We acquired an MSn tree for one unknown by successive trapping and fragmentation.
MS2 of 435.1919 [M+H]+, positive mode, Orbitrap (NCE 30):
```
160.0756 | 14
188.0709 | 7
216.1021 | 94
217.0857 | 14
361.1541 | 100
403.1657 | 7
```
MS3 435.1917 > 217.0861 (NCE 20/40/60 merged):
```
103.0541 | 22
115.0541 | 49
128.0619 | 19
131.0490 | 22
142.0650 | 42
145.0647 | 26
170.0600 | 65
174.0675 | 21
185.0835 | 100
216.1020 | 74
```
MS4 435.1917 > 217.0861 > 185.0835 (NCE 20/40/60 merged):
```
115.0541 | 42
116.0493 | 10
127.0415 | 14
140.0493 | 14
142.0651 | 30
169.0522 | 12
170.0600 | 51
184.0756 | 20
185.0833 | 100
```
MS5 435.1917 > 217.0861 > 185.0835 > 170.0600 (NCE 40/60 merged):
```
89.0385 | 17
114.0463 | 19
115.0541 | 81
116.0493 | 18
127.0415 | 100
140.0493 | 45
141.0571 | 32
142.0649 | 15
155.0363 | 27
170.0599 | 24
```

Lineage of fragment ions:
C25H27N2O5+ -(C12H14N2O2)-> C13H13O3+
Candidate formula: C25H26N2O5. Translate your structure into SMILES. COC(=O)CC1c2cc(OC)c(OC)cc2CCN1C(=O)c1cc(C)c2ccccc2n1.
